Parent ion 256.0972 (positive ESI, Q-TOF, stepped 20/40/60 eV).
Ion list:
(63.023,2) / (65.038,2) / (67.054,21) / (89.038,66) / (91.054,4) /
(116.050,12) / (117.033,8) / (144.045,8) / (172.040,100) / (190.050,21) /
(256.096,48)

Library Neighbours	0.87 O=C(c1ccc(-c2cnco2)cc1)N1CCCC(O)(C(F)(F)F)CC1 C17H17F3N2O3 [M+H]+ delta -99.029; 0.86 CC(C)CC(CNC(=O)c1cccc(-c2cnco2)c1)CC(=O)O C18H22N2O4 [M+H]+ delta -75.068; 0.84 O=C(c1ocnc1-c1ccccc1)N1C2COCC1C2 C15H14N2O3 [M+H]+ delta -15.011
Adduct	[M+H-CH3OH]+
Formula	C16H17NO4
Smiles	COC1CCCC1OC(=O)c1ccc(-c2cnco2)cc1
